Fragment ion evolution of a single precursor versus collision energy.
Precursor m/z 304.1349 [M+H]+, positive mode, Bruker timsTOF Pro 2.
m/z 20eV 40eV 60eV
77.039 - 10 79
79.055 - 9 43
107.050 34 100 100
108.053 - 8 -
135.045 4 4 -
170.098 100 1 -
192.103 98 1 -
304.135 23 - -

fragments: 170.098 C9H13FNO+, 79.055 C6H7+, 77.039 C6H5+
formula: C17H18FNO3
smiles: CC(CNC(=O)Cc1ccccc1O)Oc1ccccc1F
name: N-[2-(2-fluorophenoxy)propyl]-2-(2-hydroxyphenyl)acetamide
